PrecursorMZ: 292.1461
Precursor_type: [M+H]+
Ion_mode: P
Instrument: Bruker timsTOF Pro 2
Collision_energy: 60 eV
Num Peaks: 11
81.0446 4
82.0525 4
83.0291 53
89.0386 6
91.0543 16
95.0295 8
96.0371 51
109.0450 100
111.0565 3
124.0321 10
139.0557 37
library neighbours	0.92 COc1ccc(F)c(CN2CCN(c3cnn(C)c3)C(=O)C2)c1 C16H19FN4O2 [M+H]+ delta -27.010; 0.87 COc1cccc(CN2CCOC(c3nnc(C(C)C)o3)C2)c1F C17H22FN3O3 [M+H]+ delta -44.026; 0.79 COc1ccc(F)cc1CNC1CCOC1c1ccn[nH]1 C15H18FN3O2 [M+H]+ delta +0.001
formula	C15H18FN3O2
rdbe	8
smiles	COc1ccc(F)c(CNC2CC(O)C2n2cccn2)c1
